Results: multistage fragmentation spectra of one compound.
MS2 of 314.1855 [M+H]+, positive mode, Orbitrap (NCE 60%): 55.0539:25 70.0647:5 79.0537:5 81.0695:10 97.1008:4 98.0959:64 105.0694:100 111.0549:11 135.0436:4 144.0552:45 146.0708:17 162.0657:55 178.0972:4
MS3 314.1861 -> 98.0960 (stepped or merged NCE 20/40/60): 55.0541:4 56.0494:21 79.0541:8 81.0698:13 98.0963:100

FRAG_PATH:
C18H24N3O2+ -(C12H12N2O2)-> C6H12N+
FORMULA	C18H23N3O2
NAME	ethyl 4-(cycloheptylamino)quinazoline-2-carboxylate
SMILES	CCOC(=O)c1nc(NC2CCCCCC2)c2ccccc2n1
